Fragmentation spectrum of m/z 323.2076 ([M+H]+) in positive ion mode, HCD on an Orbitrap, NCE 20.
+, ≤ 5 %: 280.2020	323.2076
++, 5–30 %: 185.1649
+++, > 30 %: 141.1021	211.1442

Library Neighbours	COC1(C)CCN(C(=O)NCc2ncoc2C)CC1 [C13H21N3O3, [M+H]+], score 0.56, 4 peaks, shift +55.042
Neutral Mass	322.2005
Candidate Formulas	C16H26N4O3 (-0.5 ppm), C11H27ClN8O (+2.1 ppm), C10H27N8O2P (+2.7 ppm), C9H23FN10O2 (+4.3 ppm); 10 CHNOPSFCl formulas within 5 ppm
Formula	C16H26N4O3
Smiles	Cc1noc(C)c1NC(=O)N1CCCC(CNC(=O)C(C)C)C1
